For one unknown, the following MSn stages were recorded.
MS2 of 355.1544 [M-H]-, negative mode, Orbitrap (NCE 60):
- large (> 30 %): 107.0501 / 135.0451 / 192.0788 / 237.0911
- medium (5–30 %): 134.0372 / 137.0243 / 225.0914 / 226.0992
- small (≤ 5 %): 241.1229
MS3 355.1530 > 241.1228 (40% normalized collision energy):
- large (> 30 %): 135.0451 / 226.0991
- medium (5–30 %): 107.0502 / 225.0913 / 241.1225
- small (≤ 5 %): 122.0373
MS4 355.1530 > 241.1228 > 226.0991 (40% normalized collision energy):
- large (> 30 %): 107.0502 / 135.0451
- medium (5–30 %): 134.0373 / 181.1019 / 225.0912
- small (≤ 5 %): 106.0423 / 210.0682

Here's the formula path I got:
C21H23O5- -(C5H6O3)-> C16H17O2- -(CH3)-> C15H14O2-
Formula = C21H24O5
Smiles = COc1cc(CCc2ccccc2)c(C(=O)O)c2c1CC(C(C)(C)O)O2
